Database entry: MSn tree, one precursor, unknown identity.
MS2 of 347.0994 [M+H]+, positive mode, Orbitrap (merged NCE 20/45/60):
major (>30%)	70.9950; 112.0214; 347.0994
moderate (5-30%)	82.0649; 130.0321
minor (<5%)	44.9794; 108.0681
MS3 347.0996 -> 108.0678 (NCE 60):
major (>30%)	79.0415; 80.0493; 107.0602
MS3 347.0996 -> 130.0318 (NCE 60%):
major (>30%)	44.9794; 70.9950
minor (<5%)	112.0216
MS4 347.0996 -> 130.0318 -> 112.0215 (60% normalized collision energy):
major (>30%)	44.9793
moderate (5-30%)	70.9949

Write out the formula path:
C16H19N4OS2+ -(C10H11N2OS2)-> C6H8N2+
{"formula": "C16H18N4OS2", "smiles": "Cc1nc(CN2CCC(c3nnc(-c4ccsc4)o3)CC2)cs1"}
